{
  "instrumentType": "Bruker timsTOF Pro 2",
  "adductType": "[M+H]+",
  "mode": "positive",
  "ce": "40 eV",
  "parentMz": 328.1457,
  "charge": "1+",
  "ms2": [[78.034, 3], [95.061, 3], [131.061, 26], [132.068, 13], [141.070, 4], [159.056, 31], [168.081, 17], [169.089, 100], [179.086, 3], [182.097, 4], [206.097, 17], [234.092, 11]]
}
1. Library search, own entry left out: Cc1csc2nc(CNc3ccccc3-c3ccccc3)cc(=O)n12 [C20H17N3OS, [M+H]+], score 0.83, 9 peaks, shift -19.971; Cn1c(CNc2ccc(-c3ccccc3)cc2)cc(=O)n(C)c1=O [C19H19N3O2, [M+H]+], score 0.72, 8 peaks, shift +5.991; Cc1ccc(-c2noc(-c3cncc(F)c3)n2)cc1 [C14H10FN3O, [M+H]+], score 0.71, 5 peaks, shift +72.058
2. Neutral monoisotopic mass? 327.1372
3. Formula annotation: C21H17N3O
4. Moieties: aniline nitrogen, benzene ring, pyridine, pyrimidine
5. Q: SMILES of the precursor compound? O=c1cc(CNc2ccc(-c3ccccc3)cc2)nc2ccccn12
6. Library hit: 2-[({[1,1'-biphenyl]-4-yl}amino)methyl]-4H-pyrido[1,2-a]pyrimidin-4-one
